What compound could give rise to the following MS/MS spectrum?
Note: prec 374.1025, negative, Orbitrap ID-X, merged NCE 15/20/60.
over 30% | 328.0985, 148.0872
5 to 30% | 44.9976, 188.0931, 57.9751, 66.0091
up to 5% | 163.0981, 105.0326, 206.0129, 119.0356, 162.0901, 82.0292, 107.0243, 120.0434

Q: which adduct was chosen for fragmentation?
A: [M+HCOO]-
Q: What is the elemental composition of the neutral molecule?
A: C14H15N7OS
Q: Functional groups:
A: pyrazole
Q: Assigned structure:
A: Cc1cc(-c2nn3c(-c4cc(CC(C)C)[nH]n4)nnc3s2)no1
